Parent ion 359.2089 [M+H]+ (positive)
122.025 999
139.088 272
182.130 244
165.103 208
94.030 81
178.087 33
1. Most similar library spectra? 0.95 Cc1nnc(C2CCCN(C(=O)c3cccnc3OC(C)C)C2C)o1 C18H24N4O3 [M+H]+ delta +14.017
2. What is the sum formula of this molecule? C19H26N4O3
3. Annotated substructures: amide, pyridine, piperidine
4. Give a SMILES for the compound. Cc1nnc(C2CCCN(C(=O)c3cccnc3OCC(C)C)C2C)o1
5. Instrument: Bruker timsTOF Pro 2
6. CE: 40 eV
7. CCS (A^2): 185.8
